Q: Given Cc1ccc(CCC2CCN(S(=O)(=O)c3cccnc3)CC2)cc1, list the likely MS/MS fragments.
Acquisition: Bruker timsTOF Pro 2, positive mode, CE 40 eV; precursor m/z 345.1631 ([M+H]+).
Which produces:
ProductMz = 79.0423; 80.0503; 84.0817; 95.0375; 96.0451; 105.0705; 143.0860; 144.0119; 174.1286; 202.1595
RA = 3; 13; 3; 4; 9; 17; 2; 8; 3; 100
